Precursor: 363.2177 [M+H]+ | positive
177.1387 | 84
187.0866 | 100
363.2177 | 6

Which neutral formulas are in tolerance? C18H31FO6 (-0.1 ppm), C22H26N4O (-0.7 ppm), C14H30N6O3S (+1.1 ppm); 18 CHNOPSFCl formulas within 5 ppm
What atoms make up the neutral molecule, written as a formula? C22H26N4O
MS2 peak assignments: 187.0866 C11H11N2O+; 177.1387 C11H17N2+
Which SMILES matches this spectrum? COc1ccc(-c2[nH]ncc2CN2CC(CN)C(c3ccccc3)C2)cc1
Instrument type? Orbitrap ID-X
Which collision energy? 20% (normalized)
